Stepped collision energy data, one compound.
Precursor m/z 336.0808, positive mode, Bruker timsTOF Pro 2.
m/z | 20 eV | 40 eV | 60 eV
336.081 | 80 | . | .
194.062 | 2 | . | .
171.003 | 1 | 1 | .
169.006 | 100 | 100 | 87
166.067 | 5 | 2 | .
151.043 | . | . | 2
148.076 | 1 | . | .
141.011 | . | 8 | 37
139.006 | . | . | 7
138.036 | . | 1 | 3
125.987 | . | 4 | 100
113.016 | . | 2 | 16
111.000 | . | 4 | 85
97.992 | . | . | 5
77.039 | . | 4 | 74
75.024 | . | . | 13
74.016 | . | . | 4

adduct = [M+H]+
fragments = 125.987 C6H3ClO+; 111.000 C6H4Cl+
formula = C17H15ClFNO3
smiles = O1c2cc(F)ccc2N(C(=O)c2ccc(OC)c(Cl)c2)CC1C
name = 4-(3-chloro-4-methoxybenzoyl)-7-fluoro-2-methyl-3,4-dihydro-2H-1,4-benzoxazine
